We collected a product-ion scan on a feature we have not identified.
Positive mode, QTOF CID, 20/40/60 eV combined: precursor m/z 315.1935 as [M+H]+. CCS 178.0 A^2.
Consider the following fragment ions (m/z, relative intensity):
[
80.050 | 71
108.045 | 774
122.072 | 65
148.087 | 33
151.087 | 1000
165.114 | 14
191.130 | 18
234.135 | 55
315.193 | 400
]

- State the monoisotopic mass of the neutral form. 314.1855
- Looking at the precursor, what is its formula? C16H23N6O+
- Top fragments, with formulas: 234.135 C11H16N5O+, 151.087 C8H11N2O+, 148.087 C8H10N3+, 122.072 C6H8N3+, 108.045 C6H6NO+, 80.050 C5H6N+
- Assignment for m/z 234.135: C11H16N5O+
- Loss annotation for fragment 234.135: C5H7N
- Anyone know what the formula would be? C16H22N6O
- What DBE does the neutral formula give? 9
- Functional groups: amide; tertiary amine; aniline nitrogen; piperazine; pyrimidine
- SMILES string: Cn1cccc1C(=O)NCCN1CCN(c2ncccn2)CC1
